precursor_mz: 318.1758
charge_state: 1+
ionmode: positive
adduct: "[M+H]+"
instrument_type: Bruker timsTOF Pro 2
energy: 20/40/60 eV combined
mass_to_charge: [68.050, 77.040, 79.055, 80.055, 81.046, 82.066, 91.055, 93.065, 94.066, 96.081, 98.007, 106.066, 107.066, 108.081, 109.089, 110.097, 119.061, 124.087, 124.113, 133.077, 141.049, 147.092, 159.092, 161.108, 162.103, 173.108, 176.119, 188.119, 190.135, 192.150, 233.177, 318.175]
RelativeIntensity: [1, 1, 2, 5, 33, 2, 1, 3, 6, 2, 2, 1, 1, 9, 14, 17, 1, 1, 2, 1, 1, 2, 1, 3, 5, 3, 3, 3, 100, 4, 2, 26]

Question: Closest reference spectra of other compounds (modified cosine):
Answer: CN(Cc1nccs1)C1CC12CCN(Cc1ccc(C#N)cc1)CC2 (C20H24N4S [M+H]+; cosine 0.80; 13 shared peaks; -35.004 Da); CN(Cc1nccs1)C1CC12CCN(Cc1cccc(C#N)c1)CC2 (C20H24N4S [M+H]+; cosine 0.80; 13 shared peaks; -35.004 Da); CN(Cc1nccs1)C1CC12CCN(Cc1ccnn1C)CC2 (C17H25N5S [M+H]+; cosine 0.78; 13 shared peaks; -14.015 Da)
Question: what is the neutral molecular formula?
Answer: C16H23N5S
Question: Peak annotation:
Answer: 190.135 C11H16N3+; 110.097 C7H12N+; 81.046 C4H5N2+
Question: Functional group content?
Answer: tertiary amine; piperidine; pyrazole; thiazole
Question: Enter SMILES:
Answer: C1CN(Cc2cc[nH]n2)CCC12CC2N(C)Cc1nccs1
